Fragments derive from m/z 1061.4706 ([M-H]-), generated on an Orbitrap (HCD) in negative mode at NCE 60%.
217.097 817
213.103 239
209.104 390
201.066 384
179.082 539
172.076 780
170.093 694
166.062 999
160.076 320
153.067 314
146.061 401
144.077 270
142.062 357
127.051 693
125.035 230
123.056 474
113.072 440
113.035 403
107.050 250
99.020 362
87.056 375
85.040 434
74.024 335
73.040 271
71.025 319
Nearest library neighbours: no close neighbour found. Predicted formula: C54H66N10O13. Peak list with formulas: 217.097 C12H13N2O2-, 179.082 C9H11N2O2-, 146.061 C9H8NO-, 107.050 C7H7O-, 74.024 C2H4NO2-. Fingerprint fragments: 74.024 = glycinate. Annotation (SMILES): CC(NC(=O)C(Cc1ccccc1)NC(=O)C(CCC(N)=O)NC(=O)CNC(=O)C1CCCN1C(=O)C(Cc1ccccc1)NC(=O)C(N)Cc1ccc(O)cc1)C(=O)NC(Cc1ccccc1)C(=O)NC(CO)C(=O)O. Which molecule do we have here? chemerin C-terminal peptide.
